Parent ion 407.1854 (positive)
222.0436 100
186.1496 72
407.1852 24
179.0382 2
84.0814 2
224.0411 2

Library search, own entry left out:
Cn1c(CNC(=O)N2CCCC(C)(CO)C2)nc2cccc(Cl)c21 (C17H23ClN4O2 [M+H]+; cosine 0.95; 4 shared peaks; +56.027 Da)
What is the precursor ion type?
[M+H]+
Composition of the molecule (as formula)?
C20H27ClN4O3
What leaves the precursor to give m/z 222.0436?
C10H19NO2
Q: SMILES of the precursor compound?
Cn1c(CNC(=O)N2CCC(OCC3CCOC3)CC2)nc2cccc(Cl)c21
Instrument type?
Bruker timsTOF Pro 2
Collision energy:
20 eV
CCS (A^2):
190.1
